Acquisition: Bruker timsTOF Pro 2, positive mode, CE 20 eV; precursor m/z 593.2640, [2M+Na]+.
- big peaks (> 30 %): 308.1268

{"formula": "C17H19NO3", "fragments": "308.1268 C17H19NNaO3+", "rdbe": "9"}
